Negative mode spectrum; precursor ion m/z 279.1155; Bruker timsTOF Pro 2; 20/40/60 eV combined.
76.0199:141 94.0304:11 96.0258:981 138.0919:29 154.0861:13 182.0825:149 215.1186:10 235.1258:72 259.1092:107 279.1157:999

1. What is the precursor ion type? [M-H]-
2. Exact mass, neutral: 280.1223
3. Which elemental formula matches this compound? C14H17FN2O3
4. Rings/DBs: 7
5. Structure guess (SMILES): O=C(O)CCC1CCCCN1C(=O)c1ccncc1F
